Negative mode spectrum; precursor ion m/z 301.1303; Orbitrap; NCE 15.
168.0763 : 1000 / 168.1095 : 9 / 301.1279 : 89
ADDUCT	[M-H]-
FORMULA	C15H18N4O3
RDBE	9
SMILES	CCN(N=Cc1ccc(OC)cc1)c1cc(=O)n(C)c(=O)[nH]1
